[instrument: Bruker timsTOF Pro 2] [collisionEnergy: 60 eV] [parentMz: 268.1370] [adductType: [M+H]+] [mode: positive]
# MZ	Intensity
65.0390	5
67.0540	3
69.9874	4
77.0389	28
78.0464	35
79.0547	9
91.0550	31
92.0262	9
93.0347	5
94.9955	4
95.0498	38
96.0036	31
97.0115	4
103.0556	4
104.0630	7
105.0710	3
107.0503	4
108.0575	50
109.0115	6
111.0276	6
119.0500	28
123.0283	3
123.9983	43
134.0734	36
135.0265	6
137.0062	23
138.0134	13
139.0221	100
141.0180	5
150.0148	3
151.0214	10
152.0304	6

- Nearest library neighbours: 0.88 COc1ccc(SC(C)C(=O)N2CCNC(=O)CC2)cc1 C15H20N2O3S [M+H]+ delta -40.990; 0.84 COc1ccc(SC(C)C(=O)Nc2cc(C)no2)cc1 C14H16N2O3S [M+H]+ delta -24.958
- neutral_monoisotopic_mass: 267.1293
- Suggest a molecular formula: C14H21NO2S
- Hallmark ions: 77.0389 = phenyl
- Which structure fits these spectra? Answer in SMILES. COc1ccc(SC(C)C(=O)NC(C)(C)C)cc1
